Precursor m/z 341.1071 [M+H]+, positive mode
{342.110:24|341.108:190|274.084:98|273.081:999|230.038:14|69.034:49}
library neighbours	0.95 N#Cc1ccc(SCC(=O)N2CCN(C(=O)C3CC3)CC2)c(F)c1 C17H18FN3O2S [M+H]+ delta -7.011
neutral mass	340.0990
candidate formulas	C12H19F2N2O5P (-0.4 ppm), C16H18ClFN2O3 (+2.4 ppm), C13H22ClFN2O3S (-7.5 ppm), C13H18F2O8 (+8.4 ppm); 88 CHNOPSFCl formulas within 10 ppm
formula	C16H18ClFN2O3
fragments	273.081 C12H15ClFN2O2+, 69.034 C4H5O+
groups	amide; benzene ring; piperazine; aryl fluoride; aryl chloride
smiles	O=C(COc1cccc(Cl)c1F)N1CCN(C(=O)C2CC2)CC1
name	2-(3-chloro-2-fluorophenoxy)-1-(4-cyclopropanecarbonylpiperazin-1-yl)ethan-1-one
instrument	Bruker timsTOF Pro 2
collision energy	20 eV
ccs	177.7
